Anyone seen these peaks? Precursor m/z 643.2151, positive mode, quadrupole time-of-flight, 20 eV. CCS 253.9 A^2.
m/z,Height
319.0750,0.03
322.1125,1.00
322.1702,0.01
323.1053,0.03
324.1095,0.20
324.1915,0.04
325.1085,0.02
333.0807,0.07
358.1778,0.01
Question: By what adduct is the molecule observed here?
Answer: [2M+H]+
Question: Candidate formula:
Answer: C16H17ClFN3O
